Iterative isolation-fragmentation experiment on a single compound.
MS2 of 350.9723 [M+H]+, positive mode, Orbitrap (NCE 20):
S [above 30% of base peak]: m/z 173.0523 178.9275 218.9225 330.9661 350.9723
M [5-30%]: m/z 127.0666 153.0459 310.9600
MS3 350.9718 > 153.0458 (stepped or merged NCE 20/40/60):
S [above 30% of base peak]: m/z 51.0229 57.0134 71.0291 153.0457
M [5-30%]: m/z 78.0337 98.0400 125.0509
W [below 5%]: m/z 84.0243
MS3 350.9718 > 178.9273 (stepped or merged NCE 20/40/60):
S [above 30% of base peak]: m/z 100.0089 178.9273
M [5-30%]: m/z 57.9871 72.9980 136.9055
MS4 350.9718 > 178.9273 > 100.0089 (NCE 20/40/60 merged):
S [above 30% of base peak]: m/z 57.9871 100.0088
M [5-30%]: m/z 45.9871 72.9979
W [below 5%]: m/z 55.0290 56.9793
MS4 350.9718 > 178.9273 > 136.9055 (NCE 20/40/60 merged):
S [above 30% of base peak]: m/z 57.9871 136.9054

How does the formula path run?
C10H10BrF2N4OS+ -(C3H4BrFN2S)-> C7H6FN2O+
C10H10BrF2N4OS+ -(C7H6F2N2O)-> C3H4BrN2S+ -(Br)-> C3H4N2S+
C10H10BrF2N4OS+ -(C7H6F2N2O)-> C3H4BrN2S+ -(CH2N2)-> C2H2BrS+
- Formula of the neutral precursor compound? C10H9BrF2N4OS
- Title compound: N-(5-bromo-1,3-thiazol-2-yl)-2-[3-(difluoromethyl)-5-methyl-1H-pyrazol-1-yl]acetamide
- Propose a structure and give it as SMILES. Cc1cc(C(F)F)nn1CC(=O)Nc1ncc(Br)s1
